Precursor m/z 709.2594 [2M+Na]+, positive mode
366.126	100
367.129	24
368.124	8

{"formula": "C18H21N3O2S", "instrument": "Bruker timsTOF Pro 2", "collision_energy": "20 eV", "ccs": "258.1"}
